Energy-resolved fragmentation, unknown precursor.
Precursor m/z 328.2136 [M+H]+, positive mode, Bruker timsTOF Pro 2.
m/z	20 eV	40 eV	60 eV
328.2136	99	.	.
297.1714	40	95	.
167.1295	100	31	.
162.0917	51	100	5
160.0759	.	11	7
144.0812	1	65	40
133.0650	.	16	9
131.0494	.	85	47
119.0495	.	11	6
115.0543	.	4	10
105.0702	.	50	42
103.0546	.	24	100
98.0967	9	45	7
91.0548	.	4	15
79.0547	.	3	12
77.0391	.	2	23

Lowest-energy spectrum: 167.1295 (C8H15N4+) on top. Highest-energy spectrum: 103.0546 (C8H7+) on top.
1. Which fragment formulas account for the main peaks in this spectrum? 297.1714 C17H21N4O+, 167.1295 C8H15N4+, 162.0917 C10H12NO+, 160.0759 C10H10NO+, 144.0812 C10H10N+, 133.0650 C9H9O+, 131.0494 C9H7O+, 119.0495 C8H7O+
2. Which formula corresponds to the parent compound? C18H25N5O
3. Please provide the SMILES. CNCCc1ccccc1C(=O)N1CCCC(Cn2cncn2)C1
